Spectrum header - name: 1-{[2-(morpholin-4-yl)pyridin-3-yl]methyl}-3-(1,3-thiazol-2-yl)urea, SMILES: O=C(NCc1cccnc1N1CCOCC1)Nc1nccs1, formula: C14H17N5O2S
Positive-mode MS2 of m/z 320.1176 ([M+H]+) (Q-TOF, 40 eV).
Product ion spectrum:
220.109 (30, C11H14N3O2+), 177.103 (100, C10H13N2O+), 165.103 (3, C9H13N2O+), 159.092 (4, C10H11N2+), 149.108 (19, C9H13N2+), 149.071 (23, C8H9N2O+), 147.092 (4, C9H11N2+), 133.076 (19, C8H9N2+), 126.996 (18, C4H3N2OS+), 121.076 (18, C7H9N2+), 101.017 (11, C3H5N2S+), 92.049 (7, C6H6N+)
